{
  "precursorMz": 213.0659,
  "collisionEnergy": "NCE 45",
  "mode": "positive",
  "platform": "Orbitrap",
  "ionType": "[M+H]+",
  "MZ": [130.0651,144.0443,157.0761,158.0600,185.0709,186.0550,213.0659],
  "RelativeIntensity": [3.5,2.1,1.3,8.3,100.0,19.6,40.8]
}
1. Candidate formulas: C12H8N2O2 (+0.2 ppm), C9H12ClF3 (+3.1 ppm), C7H11F3N2S (-4.2 ppm), C7H9ClN6 (+4.3 ppm), C6H14Cl2N4 (-4.4 ppm)
2. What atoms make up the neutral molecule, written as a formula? C12H8N2O2
3. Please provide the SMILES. Nc1cc2nc3ccccc3oc-2cc1=O
4. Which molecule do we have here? 2-Amino-3H-phenoxazin-3-one
